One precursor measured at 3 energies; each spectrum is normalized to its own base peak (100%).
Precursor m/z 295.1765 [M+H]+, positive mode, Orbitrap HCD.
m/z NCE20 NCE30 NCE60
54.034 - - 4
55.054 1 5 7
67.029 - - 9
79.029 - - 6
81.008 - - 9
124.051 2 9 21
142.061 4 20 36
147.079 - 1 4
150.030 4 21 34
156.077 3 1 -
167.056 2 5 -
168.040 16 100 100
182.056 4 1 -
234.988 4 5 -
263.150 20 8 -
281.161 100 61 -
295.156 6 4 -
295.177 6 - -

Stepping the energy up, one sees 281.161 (C13H21N4O3+) lose its lead to 168.040 (C6H6N3O3+).
1. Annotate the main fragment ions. 281.161 C13H21N4O3+; 263.150 C13H19N4O2+; 168.040 C6H6N3O3+; 150.030 C6H4N3O2+; 142.061 C5H8N3O2+; 124.051 C5H6N3O+
2. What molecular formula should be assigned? C14H22N4O3
3. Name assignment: methyl 1-methyl-5-[({[1-(propan-2-yl)cyclopropyl]methyl}carbamoyl)amino]-1H-pyrazole-3-carboxylate
4. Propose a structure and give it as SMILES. COC(=O)c1cc(NC(=O)NCC2(C(C)C)CC2)n(C)n1
